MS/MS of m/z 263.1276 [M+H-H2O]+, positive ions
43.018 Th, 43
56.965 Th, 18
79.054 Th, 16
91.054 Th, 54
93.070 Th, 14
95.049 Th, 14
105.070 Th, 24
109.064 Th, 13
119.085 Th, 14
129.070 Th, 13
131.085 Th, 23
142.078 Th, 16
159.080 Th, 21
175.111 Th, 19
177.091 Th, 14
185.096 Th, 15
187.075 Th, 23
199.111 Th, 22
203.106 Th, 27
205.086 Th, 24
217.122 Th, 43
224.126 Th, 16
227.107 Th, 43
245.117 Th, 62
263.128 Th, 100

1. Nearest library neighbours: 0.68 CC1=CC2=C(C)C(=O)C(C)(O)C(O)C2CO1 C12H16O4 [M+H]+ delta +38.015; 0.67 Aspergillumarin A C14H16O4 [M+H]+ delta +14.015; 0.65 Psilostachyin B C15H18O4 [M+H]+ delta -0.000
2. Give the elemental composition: C15H20O5
3. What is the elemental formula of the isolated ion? C15H19O4+
4. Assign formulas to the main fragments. 245.117 C15H17O3+; 227.107 C15H15O2+; 217.122 C14H17O2+; 203.106 C13H15O2+; 43.018 C2H3O+
5. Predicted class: Lipids and lipid-like molecules / Prenol lipids
6. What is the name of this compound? Artemisitene
7. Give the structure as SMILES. C=C1C(=O)OC2OC3(C)CCC4C(C)CCC1C24OO3
8. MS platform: Orbitrap ID-X, MSn scans merged into one pseudo-MS2
9. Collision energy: NCE 15/20/40/60 merged
